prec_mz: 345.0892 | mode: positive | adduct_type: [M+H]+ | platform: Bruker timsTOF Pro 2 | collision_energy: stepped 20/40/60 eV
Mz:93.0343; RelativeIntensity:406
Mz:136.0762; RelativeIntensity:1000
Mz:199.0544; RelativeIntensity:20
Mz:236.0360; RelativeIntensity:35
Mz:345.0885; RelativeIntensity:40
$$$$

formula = C15H15F3N2O2S
name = 3-cyclopropyl-N-(2-{[oxo(phenyl)(trifluoromethyl)-lambda6-sulfanylidene]amino}ethyl)prop-2-ynamide
smiles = C(CNC(=O)C#CC1CC1)N=S(=O)(c1ccccc1)C(F)(F)F
